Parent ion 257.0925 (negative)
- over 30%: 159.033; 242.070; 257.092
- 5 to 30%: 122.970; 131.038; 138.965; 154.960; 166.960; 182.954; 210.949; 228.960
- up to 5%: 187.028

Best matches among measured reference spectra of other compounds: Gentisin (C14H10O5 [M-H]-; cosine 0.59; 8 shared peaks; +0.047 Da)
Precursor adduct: [M-H]-
Candidate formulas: C10H18F3O2P (+0.5 ppm), C9H15ClN6O (+0.7 ppm), C8H15N6O2P (+1.4 ppm), C14H14N2O3 (-2.6 ppm), C7H11FN8O2 (+3.4 ppm); 10 CHNOPSFCl formulas within 5 ppm
Formula: C14H14N2O3
Best-matching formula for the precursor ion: C14H13N2O3-
SMILES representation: COc1ccc2[nH]c(=O)c(C(=O)NC3CC3)cc2c1
MS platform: Orbitrap ID-X
Energy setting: NCE 20/30/60 merged
